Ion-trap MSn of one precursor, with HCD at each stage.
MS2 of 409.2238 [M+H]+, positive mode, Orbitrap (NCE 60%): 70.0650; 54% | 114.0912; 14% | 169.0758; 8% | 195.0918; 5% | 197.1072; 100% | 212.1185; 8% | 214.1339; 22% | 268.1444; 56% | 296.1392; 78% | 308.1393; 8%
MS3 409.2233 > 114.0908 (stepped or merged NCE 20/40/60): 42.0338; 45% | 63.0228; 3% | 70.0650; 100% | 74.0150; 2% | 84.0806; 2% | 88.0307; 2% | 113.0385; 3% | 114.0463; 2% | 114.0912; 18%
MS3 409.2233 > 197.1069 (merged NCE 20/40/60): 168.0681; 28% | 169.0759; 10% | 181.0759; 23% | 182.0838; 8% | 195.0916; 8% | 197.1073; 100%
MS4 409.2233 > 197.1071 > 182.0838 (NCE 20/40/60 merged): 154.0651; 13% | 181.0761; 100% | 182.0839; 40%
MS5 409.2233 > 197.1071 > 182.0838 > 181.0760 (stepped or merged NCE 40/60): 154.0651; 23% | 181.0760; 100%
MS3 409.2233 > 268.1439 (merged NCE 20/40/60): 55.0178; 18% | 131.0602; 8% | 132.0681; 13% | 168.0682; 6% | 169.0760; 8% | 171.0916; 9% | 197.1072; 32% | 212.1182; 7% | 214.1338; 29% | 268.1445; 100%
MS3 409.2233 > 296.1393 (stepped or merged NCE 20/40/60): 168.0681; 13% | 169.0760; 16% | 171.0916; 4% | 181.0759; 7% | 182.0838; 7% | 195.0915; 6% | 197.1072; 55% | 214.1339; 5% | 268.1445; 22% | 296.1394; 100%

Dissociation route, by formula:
C23H29N4O3+ -(C17H17N3O2)-> C6H12NO+
C23H29N4O3+ -(C10H16N2O3)-> C13H13N2+ -(CH3)-> C12H10N2+ -(H)-> C12H9N2+
C23H29N4O3+ -(C7H11NO2)-> C16H18N3O+
C23H29N4O3+ -(C6H11NO)-> C17H18N3O2+
formula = C23H28N4O3
smiles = O=C(C1CC(=O)N(C2CCOCC2)C1)N1CCC(c2ccc3cccnc3n2)CC1
name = 4-[4-(1,8-naphthyridin-2-yl)piperidine-1-carbonyl]-1-(oxan-4-yl)pyrrolidin-2-one
